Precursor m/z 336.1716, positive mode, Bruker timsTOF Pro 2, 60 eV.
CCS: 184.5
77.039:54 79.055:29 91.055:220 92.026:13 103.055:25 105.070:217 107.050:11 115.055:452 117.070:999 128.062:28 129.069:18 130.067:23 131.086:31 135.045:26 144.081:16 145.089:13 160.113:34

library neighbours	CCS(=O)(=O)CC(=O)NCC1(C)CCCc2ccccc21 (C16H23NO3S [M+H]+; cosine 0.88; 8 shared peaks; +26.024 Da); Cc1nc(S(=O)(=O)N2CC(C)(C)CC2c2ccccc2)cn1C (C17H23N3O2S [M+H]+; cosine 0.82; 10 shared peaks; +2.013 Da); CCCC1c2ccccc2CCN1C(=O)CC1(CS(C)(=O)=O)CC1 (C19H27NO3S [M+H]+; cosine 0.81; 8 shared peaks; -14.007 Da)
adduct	[M+H]+
formula	C20H21N3O2
fragments	160.113 C11H14N+; 131.086 C10H11+; 117.070 C9H9+; 115.055 C9H7+; 105.070 C8H9+; 91.055 C7H7+; 77.039 C6H5+
groups	methoxy, tertiary amine, benzene ring
smiles	COc1ccc(-c2nc(CN3CCCc4ccccc4C3)no2)cc1
